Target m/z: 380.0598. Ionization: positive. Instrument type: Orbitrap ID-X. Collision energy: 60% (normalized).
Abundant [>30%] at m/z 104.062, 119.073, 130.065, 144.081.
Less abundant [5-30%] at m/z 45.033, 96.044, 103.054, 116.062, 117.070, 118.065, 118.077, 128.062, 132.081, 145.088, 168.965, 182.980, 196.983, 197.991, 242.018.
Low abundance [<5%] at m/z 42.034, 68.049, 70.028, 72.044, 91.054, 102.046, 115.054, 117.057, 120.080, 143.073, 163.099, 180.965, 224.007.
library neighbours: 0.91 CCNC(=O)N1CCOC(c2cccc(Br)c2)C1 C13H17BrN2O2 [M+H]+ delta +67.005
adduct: [M+H]+
formula: C16H18BrN3O3
fragments: 168.965 C7H6Br+; 144.081 C10H10N+; 132.081 C9H10N+; 130.065 C9H8N+; 104.062 C8H8+
rdbe: 9
smiles: Cc1cc(CNC(=O)N2CCOC(c3ccccc3Br)C2)on1
